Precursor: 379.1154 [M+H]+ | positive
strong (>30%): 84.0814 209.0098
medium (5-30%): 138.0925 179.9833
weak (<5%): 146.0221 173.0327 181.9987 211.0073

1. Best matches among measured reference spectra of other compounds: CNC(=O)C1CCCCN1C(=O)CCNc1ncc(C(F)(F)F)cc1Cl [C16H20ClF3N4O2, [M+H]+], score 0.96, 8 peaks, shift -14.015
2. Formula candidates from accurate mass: C15H18ClF3N4O2 (+2.9 ppm), C18H17ClF2N4O (+5.9 ppm), C13H22F4N2O2S2 (+5.9 ppm), C12H19ClN6O6 (+7.0 ppm), C16H24Cl2N2O4 (-8.4 ppm); 146 CHNOPSFCl formulas within 10 ppm
3. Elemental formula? C15H18ClF3N4O2
4. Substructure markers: 84.0814 = tetrahydropyridinium (piperidine type)
5. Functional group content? amide; pyridine; piperidine; trifluoromethyl; aryl chloride
6. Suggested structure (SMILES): C(CC(=O)N1CCCCC1C(N)=O)Nc1ncc(C(F)(F)F)cc1Cl
7. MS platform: Bruker timsTOF Pro 2
8. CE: 60 eV
9. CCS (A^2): 178.5
